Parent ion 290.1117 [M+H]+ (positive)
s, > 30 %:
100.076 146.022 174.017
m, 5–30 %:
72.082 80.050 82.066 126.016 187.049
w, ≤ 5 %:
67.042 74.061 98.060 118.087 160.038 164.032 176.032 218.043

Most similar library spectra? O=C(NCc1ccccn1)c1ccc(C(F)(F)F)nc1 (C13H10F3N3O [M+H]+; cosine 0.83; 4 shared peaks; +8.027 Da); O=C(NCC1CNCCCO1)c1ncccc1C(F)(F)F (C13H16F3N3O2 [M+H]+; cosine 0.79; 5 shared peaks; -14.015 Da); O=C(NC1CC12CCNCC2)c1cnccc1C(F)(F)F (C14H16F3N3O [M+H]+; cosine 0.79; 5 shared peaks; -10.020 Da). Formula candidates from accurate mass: C14H18ClF2NO (-0.3 ppm), C12H14F3N3O2 (+2.1 ppm), C9H21ClFN3O2S (+5.9 ppm), C14H21ClFNS (-8.0 ppm), C8H21Cl2N5O2 (-9.7 ppm); 27 CHNOPSFCl formulas within 10 ppm. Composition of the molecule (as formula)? C12H14F3N3O2. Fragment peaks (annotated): 174.017 C7H3F3NO+; 146.022 C6H3F3N+; 100.076 C5H10NO+. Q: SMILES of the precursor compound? O=C(NCC1CNCCO1)c1cncc(C(F)(F)F)c1. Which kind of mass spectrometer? Bruker timsTOF Pro 2. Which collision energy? 40 eV. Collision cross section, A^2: 167.2.
